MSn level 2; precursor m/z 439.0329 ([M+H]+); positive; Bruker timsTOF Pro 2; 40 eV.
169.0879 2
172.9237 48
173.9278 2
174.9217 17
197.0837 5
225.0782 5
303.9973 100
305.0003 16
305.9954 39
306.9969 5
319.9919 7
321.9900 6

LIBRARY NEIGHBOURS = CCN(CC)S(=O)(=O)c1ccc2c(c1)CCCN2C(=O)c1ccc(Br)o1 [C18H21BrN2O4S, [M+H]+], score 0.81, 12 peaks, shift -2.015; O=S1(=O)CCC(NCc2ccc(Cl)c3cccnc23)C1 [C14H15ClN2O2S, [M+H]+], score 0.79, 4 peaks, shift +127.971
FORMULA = C18H19BrN2O4S
SMILES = C1CCCN1S(=O)(=O)c1ccc2c(c1)CCCN2C(=O)c1ccc(Br)o1
